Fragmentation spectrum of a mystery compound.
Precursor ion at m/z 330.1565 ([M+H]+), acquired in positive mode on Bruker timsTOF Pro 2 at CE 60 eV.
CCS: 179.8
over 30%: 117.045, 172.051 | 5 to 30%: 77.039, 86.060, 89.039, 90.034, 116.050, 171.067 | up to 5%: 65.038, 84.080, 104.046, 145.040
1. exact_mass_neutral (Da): 329.1488
2. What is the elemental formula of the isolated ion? C16H20N5O3+
3. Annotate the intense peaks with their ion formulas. 172.051 C9H6N3O+, 171.067 C9H7N4+, 86.060 C4H8NO+, 77.039 C6H5+
4. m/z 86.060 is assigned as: C4H8NO+
5. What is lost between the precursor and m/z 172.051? C7H14N2O2
6. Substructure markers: 77.039 = phenyl
7. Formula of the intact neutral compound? C16H19N5O3
8. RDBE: 10
9. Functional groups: amide, benzene ring
10. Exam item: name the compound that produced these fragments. N,N-dimethyl-2-{[1-(2-phenyl-2H-1,2,3-triazole-4-carbonyl)azetidin-3-yl]oxy}acetamide
11. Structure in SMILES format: CN(C)C(=O)COC1CN(C(=O)c2cnn(-c3ccccc3)n2)C1
